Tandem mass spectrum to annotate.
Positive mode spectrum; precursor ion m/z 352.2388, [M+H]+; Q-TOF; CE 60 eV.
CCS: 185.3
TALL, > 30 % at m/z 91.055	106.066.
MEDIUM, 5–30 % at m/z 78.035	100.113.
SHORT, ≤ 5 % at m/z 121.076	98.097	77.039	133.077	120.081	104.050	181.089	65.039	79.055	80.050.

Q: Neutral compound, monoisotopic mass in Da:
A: 351.2311
Q: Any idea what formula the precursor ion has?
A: C22H30N3O+
Q: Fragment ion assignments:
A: 121.076 C7H9N2+, 106.066 C7H8N+, 100.113 C6H14N+, 91.055 C7H7+, 78.035 C5H4N+
Q: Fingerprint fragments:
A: 91.055 = benzyl/tropylium
Q: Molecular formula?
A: C22H29N3O
Q: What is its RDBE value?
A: 10
Q: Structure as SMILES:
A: CC(c1ccccn1)N(CC(=O)N1CCCCCC1)Cc1ccccc1
